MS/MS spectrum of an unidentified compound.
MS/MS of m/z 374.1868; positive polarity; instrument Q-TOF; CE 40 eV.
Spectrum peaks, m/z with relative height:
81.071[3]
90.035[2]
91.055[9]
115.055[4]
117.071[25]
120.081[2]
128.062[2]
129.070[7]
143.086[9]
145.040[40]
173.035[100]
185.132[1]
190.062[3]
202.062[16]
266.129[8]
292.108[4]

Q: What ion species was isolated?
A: [M+H]+
Q: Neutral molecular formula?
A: C23H23N3O2
Q: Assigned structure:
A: O=C(c1n[nH]c(=O)c2ccccc12)N1CC(c2ccccc2)C2CCCCC21
